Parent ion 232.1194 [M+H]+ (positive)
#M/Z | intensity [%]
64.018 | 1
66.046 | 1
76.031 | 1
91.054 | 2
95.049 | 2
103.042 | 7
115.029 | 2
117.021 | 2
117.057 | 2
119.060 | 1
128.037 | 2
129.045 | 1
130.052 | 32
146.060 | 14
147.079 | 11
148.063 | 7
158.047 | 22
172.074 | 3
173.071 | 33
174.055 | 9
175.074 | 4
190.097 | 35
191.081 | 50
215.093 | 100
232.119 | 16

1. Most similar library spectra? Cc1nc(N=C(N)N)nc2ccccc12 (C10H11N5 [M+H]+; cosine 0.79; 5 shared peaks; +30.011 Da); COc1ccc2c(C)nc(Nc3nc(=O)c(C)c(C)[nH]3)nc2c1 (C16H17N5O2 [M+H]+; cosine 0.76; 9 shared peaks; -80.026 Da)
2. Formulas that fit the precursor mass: C11H13N5O (+0.5 ppm), C11H21NS2 (+2.5 ppm), C8H14FN5O2 (-4.5 ppm)
3. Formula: C11H13N5O
4. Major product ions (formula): 215.093 C11H11N4O+, 173.071 C10H9N2O+, 172.074 C9H8N4+, 158.047 C9H6N2O+, 130.052 C8H6N2+
5. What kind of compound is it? Diazanaphthalenes / Benzodiazines
6. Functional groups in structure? methoxy; guanidine; benzene ring; pyrimidine
7. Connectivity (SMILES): COc1ccc2c(C)nc(N=C(N)N)nc2c1
8. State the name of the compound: MPO-IN-28
9. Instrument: Orbitrap ID-X, MSn scans merged into one pseudo-MS2
10. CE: stepped or merged NCE 20/30/40/60
